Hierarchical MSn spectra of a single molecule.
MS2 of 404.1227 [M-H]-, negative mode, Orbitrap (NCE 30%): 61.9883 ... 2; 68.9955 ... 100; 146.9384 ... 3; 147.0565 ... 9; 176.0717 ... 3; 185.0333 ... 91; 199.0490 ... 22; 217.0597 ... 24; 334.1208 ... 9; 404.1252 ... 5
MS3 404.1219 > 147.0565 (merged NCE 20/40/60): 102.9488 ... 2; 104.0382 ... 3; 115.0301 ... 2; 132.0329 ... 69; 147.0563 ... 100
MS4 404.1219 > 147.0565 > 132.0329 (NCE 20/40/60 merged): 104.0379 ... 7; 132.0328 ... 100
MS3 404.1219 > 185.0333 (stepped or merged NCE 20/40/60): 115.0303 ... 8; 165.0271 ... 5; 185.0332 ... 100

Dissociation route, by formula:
C20H17F3N3O3- -(C12H13NO3)-> C8H4F3N2-
formula: C20H18F3N3O3
smiles: C(=O)(Cn1c(C(F)(F)F)nc2ccccc21)NCc1ccc2c(c1)OCCCO2
name: N-[(3,4-DIHYDRO-2H-1,5-BENZODIOXEPIN-7-YL)METHYL]-2-[2-(TRIFLUOROMETHYL)-1H-1,3-BENZODIAZOL-1-YL]ACETAMIDE
